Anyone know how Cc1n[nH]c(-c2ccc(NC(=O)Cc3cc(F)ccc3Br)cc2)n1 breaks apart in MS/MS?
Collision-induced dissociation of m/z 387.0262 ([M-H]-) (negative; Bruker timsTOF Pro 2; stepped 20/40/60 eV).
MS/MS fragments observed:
Large | 199.062 [C10H7N4O-]	78.919 [Br-]
Medium | 387.029 [C17H13BrFN4O-]	186.956 [C7H5BrF-]
Small | 172.076	156.032	128.036 [C8H4N2-]
